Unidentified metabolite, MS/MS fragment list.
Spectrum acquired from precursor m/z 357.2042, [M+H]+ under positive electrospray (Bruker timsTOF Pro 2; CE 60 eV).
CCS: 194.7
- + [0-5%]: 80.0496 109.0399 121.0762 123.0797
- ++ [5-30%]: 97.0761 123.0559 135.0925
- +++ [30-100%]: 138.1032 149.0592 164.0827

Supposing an [M+H]+ ion, M works out to 357.2042 - 1.0073 = 356.1969 Da.
Considering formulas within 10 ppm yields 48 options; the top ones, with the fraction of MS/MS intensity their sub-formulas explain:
C15H25FN6O3 -0.8 ppm, 100%
C16H29N4O3P -2.3 ppm, 100%
C18H24N6O2 +2.4 ppm, 100%
C13H25ClN10 +4.8 ppm, 100%
C17H28N2O6 +6.1 ppm, 100%
On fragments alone C18H24N6O2 and C13H25ClN10 are a draw. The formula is C18H24N6O2 (+2.4 ppm, RDBE 10).
Candidate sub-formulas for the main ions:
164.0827 C8H10N3O+, loss of C10H15N3O
138.1032 C7H12N3+, loss of C11H13N3O2
135.0925 C8H11N2+, loss of C10H14N4O2
123.0559 C6H7N2O+, loss of C12H18N4O
97.0761 C5H9N2+, loss of C13H16N4O2
The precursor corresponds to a C18H24N6O2 species with structure CCc1cc(NC(=O)C2CC(=O)N(C)C2c2cnn(C)c2C)nc(C)n1.
